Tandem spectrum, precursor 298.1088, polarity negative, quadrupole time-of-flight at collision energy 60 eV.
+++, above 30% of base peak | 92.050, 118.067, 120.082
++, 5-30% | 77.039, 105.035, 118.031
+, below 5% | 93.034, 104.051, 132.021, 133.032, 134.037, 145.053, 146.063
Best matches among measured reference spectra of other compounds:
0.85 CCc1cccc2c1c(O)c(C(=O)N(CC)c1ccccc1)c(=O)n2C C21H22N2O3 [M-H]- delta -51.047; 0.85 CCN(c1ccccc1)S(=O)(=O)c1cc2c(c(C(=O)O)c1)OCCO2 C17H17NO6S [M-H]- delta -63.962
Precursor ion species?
[M-H]-
Possible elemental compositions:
C17H17NO4 (+1.1 ppm), C14H18FNO5 (-2.8 ppm), C9H22ClN5O2S (-7.3 ppm), C12H23F2NOS2 (-9.5 ppm); 33 CHNOPSFCl formulas within 10 ppm
What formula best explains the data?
C17H17NO4
Label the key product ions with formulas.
120.082 C8H10N-, 118.067 C8H8N-, 118.031 C7H4NO-, 105.035 C7H5O-, 92.050 C6H6N-
In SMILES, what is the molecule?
O=C(O)CCc1ccc(NC(=O)Cc2ccc(O)cc2)cc1
Common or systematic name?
3-{4-[2-(4-hydroxyphenyl)acetamido]phenyl}propanoic acid
